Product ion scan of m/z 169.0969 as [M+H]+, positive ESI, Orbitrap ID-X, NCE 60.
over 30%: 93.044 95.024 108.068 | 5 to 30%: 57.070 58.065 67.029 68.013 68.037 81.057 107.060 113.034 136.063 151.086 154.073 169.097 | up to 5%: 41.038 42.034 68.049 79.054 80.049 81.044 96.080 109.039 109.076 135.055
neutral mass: 168.0899
candidate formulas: C8H12N2O2 (-1.5 ppm)
formula: C8H12N2O2
diagnostic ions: 57.070 = butyl cation
rdbe: 4
smiles: CC(C)(C)c1[nH]cnc1C(=O)O
